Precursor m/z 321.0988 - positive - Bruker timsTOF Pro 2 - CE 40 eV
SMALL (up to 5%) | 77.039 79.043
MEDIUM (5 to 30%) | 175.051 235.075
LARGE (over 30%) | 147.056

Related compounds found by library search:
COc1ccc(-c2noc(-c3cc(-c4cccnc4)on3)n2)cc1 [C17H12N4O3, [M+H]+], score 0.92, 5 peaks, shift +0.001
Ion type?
[M+H]+
Deduce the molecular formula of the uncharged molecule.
C17H12N4O3
State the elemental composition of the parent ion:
C17H13N4O3+
Identify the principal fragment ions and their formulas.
175.051 C9H7N2O2+; 147.056 C8H7N2O+
Which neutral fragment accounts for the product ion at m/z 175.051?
C8H6N2O
Substructure-indicative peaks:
77.039 = phenyl
Moieties:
methoxy, benzene ring, pyridine
Give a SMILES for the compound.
COc1ccc(-c2noc(-c3cc(-c4ccncc4)on3)n2)cc1
